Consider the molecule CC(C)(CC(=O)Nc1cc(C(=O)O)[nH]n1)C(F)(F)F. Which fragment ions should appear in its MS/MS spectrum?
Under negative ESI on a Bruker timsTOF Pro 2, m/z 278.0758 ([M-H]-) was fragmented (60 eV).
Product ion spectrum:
| mass | abundance |
| --- | --- |
| 64.007 | 4 |
| 65.015 | 45 |
| 68.002 | 8 |
| 68.997 | 9 |
| 80.053 | 4 |
| 81.034 | 6 |
| 82.017 | 3 |
| 82.042 | 18 |
| 105.046 | 100 |
| 125.051 | 3 |
| 153.046 | 19 |
| 193.060 | 66 |
